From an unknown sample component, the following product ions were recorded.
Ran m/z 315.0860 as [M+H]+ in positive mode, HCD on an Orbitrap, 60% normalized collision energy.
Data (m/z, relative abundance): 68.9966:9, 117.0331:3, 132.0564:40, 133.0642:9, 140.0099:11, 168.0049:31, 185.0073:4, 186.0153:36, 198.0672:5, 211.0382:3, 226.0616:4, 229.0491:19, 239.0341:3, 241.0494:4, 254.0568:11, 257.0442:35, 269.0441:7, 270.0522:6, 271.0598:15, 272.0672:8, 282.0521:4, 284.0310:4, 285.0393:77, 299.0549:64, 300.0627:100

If [M+H]+ is correct, the neutral compound is 315.0860 - 1.0073 = 314.0787 Da.
The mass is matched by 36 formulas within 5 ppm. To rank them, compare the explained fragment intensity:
C15H16F2O3S -0.3 ppm, 100%
C17H14O6 -1.0 ppm, 100%
C12H15ClN4O4 +1.7 ppm, 99%
C10H14N6O4S -3.2 ppm, 99%
C8H16FN4O6P -1.4 ppm, 98%
Tied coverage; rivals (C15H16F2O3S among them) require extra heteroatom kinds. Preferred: C17H14O6, -1.0 ppm, RDBE 11.
Candidate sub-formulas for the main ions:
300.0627 C16H12O6+, loss of a methyl radical (CH3)
299.0549 C16H11O6+, loss of CH4
285.0393 C15H9O6+, loss of C2H6
271.0598 C15H11O5+, loss of C2H4O
257.0442 C14H9O5+, loss of C3H6O
Spectrum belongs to Irisolidone (C17H14O6); structure given as COc1ccc(-c2coc3cc(O)c(OC)c(O)c3c2=O)cc1.
What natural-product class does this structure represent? Shikimates and Phenylpropanoids / Isoflavonoids
Source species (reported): Pueraria montana, Iris tingitana, Wisteria brachybotrys and 5 more
